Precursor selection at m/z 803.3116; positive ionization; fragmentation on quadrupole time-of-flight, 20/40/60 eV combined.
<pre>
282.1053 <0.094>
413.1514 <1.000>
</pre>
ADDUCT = [2M+Na]+
FORMULA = C21H22N6S
SMILES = n1cn(CCNc2ncnc3scc(-c4ccc(C)c(C)c4)c23)c(C2CC2)n1
